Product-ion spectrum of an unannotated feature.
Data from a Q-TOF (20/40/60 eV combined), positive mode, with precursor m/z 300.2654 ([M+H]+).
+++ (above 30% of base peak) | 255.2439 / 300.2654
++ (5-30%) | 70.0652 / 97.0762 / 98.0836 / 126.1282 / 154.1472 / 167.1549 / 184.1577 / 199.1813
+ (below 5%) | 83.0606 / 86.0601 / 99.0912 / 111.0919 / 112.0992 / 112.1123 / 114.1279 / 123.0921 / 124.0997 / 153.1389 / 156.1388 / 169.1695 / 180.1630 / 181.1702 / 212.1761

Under [M+H]+, neutral M equals 300.2654 - 1.0073 = 299.2581 Da.
Single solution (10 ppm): C16H33N3O2, +2.8 ppm, RDBE 2.
The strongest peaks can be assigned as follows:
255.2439 C15H31N2O+, loss of formamide (or NH3 + CO) (CH3NO)
199.1813 C11H23N2O+, loss of C5H11NO
184.1577 C10H20N2O+, loss of C6H14NO
167.1549 C10H19N2+, loss of C6H15NO2
154.1472 C9H18N2+, loss of C7H16NO2
126.1282 C8H16N+, loss of C8H18N2O2
98.0836 C5H10N2+, loss of C11H24NO2
97.0762 C5H9N2+, loss of C11H25NO2
70.0652 C4H8N+, loss of C12H26N2O2
The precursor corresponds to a C16H33N3O2 species with structure CCCCC(C(N)=O)N1CCN(CC(O)C(C)(C)C)CC1.
